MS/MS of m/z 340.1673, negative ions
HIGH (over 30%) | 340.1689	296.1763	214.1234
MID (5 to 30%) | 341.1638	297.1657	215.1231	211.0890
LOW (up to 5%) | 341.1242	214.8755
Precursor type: [M-H]-
Which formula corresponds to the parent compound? C19H23N3O3
Formula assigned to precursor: C19H22N3O3-
Connectivity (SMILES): C1CCN(C(=O)Cn2cc(C(=O)O)cn2)C(c2cccc(C)c2C)C1
Instrument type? Bruker timsTOF Pro 2
Collision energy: 20 eV
CCS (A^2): 200.2
